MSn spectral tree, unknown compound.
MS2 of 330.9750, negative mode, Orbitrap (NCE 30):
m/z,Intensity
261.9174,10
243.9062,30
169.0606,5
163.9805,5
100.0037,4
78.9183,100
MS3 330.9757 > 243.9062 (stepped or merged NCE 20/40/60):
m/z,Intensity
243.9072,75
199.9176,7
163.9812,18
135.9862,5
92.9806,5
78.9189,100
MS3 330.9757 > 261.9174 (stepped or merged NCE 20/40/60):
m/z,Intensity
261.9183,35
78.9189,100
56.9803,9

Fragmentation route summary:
C11H12BrN2O3S- -(C4H9NO)-> C7H3BrNO2S-
1. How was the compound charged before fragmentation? [M-H]-
2. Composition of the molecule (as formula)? C11H13BrN2O3S
3. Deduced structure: O=C(NCC(=O)N1CCOCC1)c1csc(Br)c1
